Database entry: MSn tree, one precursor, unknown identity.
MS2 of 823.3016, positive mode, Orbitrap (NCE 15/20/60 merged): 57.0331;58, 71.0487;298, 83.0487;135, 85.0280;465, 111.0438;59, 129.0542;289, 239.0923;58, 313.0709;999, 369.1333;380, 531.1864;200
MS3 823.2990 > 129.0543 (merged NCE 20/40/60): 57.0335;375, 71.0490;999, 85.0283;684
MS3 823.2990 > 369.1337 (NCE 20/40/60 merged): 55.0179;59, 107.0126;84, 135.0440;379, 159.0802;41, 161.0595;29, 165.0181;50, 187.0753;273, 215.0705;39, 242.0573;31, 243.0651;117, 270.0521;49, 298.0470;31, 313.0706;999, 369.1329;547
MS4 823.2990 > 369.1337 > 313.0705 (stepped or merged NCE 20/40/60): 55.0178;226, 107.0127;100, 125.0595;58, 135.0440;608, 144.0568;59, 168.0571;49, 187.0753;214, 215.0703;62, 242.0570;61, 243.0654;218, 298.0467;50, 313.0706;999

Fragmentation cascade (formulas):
C39H51O19+ -(C33H42O16)-> C6H9O3+
C39H51O19+ -(C18H30O13)-> C21H21O6+ -(C4H8)-> C17H13O6+
adduct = [M+H]+
formula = C39H50O19
class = Phenylpropanoids and polyketides > Flavonoids > Flavonoid glycosides
np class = Shikimates and Phenylpropanoids / Flavonoids
smiles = COc1ccc(-c2oc3c(CC=C(C)C)c(OC4OC(CO)C(O)C(O)C4O)cc(O)c3c(=O)c2OC2OC(C)C(O)C(O)C2OC2OC(C)C(O)C(O)C2O)cc1
name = Epimedin C
reported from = Epimedium diphyllum, Epimedium brevicornu, Epimedium wushanense, Epimedium sempervirens, among others
